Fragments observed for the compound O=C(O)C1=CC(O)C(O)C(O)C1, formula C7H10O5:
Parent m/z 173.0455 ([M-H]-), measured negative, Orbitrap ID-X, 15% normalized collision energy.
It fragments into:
strong (>30%): 73.029 [C3H5O2-] 93.034 [C6H5O-] 111.045 [C6H7O2-] 137.024 [C7H5O3-] 155.035 [C7H7O4-] 173.045 [C7H9O5-]
medium (5-30%): 83.050 [C5H7O-] 85.029 [C4H5O2-] 99.009 [C4H3O3-] 99.045 [C5H7O2-] 129.019 [C5H5O4-] 143.035 [C6H7O4-]
